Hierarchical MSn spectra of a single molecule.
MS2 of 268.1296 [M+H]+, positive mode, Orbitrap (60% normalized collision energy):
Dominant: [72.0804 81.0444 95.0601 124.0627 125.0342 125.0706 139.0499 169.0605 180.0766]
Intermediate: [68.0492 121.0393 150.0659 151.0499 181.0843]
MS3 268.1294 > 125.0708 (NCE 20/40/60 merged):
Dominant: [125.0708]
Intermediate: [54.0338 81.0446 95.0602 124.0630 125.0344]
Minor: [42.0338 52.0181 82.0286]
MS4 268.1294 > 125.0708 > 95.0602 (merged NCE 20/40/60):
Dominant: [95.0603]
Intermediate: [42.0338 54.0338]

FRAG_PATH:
C12H18N3O4+ -(C6H9NO3)-> C6H9N2O+ -(CH2O)-> C5H7N2+
MolecularFormula:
C12H17N3O4
Candidate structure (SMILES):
CCCN(CC(=O)O)C(=O)c1cnc2n1CCOC2
